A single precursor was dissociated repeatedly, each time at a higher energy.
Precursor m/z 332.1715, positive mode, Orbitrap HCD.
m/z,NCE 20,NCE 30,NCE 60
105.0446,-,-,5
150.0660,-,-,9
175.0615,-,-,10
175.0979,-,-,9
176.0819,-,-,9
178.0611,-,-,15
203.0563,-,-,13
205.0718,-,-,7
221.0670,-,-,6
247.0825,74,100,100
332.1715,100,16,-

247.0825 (C11H11N4O3+) becomes the base peak at high energy, while 332.1715 (C16H22N5O3+) holds that role at low energy.
Adduct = [M+H]+
Fragments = 247.0825 C11H11N4O3+, 203.0563 C9H7N4O2+
Formula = C16H21N5O3
Smiles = Cc1cn2c(nc3c2c(=O)n(CCN2CCCCC2)c(=O)n3C)o1
